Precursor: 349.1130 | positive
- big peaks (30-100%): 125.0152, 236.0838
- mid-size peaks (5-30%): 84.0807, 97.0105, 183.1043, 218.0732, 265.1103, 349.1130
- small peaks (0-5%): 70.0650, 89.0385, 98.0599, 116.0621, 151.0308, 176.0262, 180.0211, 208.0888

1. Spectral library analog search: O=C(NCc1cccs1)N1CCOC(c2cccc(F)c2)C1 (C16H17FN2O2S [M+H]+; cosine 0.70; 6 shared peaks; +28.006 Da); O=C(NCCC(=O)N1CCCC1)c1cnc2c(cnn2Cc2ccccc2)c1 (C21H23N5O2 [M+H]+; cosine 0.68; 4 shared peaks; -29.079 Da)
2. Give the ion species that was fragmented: [M+H]+
3. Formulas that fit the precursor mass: C18H21ClN2OS (-1.7 ppm), C15H24O5S2 (-2.3 ppm), C13H15F3N4O4 (+3.4 ppm), C18H18ClFN2O2 (+4.7 ppm); 48 CHNOPSFCl formulas within 5 ppm
4. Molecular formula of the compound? C18H21ClN2OS
5. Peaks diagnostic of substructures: 125.0152 = chlorobenzyl
6. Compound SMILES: O=C(NCc1cccs1)N1CCCCC(c2ccc(Cl)cc2)C1
7. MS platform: Orbitrap ID-X, MSn scans merged into one pseudo-MS2
8. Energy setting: stepped or merged NCE 15/20/30/40/60
